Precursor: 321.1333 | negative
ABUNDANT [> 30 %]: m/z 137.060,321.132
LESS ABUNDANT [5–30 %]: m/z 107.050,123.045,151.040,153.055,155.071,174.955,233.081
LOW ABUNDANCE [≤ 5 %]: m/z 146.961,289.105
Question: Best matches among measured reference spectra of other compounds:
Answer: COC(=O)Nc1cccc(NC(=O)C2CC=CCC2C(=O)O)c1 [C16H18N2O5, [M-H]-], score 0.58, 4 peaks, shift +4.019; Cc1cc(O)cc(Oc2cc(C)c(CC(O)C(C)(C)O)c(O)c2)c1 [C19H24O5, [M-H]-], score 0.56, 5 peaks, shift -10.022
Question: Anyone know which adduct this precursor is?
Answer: [M-H]-
Question: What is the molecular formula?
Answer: C17H22O6
Question: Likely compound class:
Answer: Benzene and substituted derivatives / Xylenes
Question: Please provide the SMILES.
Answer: COC1(C)C(O)C(=O)C(C)=C(Oc2cc(C)cc(O)c2C)C1O
Question: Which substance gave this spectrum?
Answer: 4,6-dihydroxy-3-(3-hydroxy-2,5-dimethylphenoxy)-5-methoxy-2,5-dimethylcyclohex-2-en-1-one
Question: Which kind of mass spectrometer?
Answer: Orbitrap ID-X
Question: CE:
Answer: NCE 30%
